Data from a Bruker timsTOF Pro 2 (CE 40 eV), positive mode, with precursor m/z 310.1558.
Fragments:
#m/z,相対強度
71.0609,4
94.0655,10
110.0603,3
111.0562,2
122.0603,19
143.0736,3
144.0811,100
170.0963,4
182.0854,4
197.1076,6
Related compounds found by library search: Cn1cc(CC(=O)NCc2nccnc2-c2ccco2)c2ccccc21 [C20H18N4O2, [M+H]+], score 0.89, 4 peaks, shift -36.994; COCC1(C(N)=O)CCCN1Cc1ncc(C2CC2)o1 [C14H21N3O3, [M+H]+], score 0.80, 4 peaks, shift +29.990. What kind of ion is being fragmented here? [M+H]+. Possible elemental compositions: C18H19N3O2 (+2.6 ppm), C10H23N5O4S (+4.7 ppm), C10H24ClN7S (-5.6 ppm); 26 CHNOPSFCl formulas within 10 ppm. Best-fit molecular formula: C18H19N3O2. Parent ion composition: C18H20N3O2+. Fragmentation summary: 182.0854 C12H10N2+, 144.0811 C10H10N+, 122.0603 C7H8NO+, 94.0655 C6H8N+, 71.0609 C3H7N2+. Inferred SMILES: Cn1cc(CC(=O)NCc2cnc(C3CC3)o2)c2ccccc21.
